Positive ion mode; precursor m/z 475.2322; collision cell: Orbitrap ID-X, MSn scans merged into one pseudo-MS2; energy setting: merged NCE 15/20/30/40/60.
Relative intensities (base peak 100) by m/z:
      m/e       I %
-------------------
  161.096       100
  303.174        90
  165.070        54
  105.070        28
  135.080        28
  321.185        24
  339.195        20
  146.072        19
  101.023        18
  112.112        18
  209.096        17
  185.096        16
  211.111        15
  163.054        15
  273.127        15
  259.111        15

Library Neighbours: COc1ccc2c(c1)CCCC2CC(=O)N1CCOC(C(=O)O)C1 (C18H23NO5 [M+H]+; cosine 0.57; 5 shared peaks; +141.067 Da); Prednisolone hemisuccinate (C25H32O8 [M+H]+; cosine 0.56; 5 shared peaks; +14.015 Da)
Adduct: [M+H]+
Formula: C26H34O8
Fragments: 303.174 C22H23O+, 165.070 C13H9+, 161.096 C11H13O+, 135.080 C9H11O+, 105.070 C8H9+
Groups: carboxylic acid; ester; ketone; alcohol; steroid-type tetracycle
Smiles: CC1CC2C(C(O)CC3(C)C2CCC3(O)C(=O)COC(=O)CCC(=O)O)C2(C)C=CC(=O)C=C12
Name: Methylprednisolone hemisuccinate
